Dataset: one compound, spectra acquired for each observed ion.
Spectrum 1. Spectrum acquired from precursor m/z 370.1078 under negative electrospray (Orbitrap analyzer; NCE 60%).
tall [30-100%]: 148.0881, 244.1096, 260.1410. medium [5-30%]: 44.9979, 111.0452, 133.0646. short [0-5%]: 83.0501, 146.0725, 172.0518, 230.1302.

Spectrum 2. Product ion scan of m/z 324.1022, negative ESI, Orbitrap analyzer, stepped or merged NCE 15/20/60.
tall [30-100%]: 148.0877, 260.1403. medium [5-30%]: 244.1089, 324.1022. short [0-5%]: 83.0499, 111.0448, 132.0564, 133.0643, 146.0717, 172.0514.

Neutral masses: 325.1096 from 370.1078 as [M+HCOO]-; 325.1095 from 324.1022 as [M-H]-.
FORMULA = C14H19N3O4S
FRAGMENTS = from the [M-H]- precursor, 260.1403 C14H18N3O2-, 244.1089 C13H14N3O2-, 148.0877 C8H10N3-
SMILES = CN1c2ccc(NC(=O)C3CCOCC3)cc2N(C)S1(=O)=O
